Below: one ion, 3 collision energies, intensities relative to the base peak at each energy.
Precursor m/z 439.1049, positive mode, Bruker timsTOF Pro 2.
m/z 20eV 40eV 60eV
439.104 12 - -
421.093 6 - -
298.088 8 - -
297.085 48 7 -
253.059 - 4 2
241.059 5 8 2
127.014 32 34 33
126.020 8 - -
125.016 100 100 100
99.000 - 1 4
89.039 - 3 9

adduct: [M+H]+
formula: C21H18ClF3N2O3
smiles: O=c1c(C(F)(F)F)cc(-c2ccccc2)nn1CC(O)COCc1ccccc1Cl
